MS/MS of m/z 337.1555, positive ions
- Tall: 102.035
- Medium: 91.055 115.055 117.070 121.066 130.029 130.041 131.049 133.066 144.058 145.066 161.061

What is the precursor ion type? [M+H]+
Which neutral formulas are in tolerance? C20H20N2O3 (+2.5 ppm), C10H18F6N6 (-4.4 ppm), C20H20F4 (-5.6 ppm), C17H24N2O3S (-7.6 ppm); 53 CHNOPSFCl formulas within 10 ppm
What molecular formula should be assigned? C20H20N2O3
Deduce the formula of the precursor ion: C20H21N2O3+
Which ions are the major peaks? 161.061 C10H9O2+; 145.066 C10H9O+; 130.041 C9H6O+; 130.029 C8H4NO+; 102.035 C7H4N+
Resolved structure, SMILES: COc1cc(CC2CN(C(=O)c3ccc(C#N)cc3)C2)cc(OC)c1
Instrument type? Bruker timsTOF Pro 2
Energy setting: 60 eV
Collision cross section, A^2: 179.5
